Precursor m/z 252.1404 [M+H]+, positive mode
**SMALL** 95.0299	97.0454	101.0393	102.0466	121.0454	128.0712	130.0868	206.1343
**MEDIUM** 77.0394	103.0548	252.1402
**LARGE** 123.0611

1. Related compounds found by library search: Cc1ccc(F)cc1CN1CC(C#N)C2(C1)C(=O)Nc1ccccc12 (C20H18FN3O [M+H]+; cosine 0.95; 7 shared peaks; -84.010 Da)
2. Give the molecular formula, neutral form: C14H18FNO2
3. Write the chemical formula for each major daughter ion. 123.0611 C8H8F+, 103.0548 C8H7+, 97.0454 C6H6F+
4. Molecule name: 1-[(5-fluoro-2-methylphenyl)methyl]piperidine-2-carboxylic acid
5. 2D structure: Cc1ccc(F)cc1CN1CCCCC1C(=O)O
6. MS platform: Bruker timsTOF Pro 2
7. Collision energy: stepped 20/40/60 eV
